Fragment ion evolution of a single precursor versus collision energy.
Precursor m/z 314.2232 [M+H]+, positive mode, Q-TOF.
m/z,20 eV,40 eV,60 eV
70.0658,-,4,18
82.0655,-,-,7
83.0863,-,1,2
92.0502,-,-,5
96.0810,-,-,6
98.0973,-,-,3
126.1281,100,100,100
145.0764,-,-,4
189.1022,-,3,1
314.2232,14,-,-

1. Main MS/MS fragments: 126.1281 C8H16N+, 70.0658 C4H8N+
2. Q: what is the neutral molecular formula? C19H27N3O
3. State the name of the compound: 3-(4,5-dimethyl-1,3-oxazol-2-yl)-N-[1-(1-methylpiperidin-4-yl)ethyl]aniline
4. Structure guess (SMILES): Cc1nc(-c2cccc(NC(C)C3CCN(C)CC3)c2)oc1C
